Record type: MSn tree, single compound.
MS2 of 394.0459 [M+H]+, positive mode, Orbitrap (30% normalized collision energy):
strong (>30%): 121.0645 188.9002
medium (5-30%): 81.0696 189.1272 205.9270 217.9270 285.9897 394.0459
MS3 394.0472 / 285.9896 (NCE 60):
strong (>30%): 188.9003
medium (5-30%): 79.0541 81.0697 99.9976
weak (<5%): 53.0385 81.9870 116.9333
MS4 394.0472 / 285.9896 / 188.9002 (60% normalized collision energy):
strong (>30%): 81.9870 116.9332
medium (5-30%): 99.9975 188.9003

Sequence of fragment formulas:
C18H21BrNO2S+, minus C7H8O gives C11H13BrNOS+, minus C6H11N gives C5H2BrOS+
- Suggest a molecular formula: C18H20BrNO2S
- Structure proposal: COc1ccc(C2CCCCN(C(=O)c3cc(Br)cs3)C2)cc1
